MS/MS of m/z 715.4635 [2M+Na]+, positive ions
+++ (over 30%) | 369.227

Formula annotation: C19H30N4O2. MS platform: Bruker timsTOF Pro 2. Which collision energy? 40 eV. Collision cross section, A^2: 283.6.
